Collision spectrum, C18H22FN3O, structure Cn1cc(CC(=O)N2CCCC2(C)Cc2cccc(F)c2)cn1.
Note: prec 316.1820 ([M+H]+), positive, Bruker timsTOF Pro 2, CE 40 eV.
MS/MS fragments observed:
81.070	6	C6H9+
84.081	26	C5H10N+
95.061	100	C5H7N2+
103.055	4	C8H7+
109.045	57	C7H6F+
115.054	3	C9H7+
123.057	53	C6H7N2O+
135.061	33	C9H8F+
140.082	6	C6H10N3O+
149.076	4	C10H10F+
177.107	3	C12H14F+
194.134	6	C12H17FN+
316.182	7	C18H23FN3O+
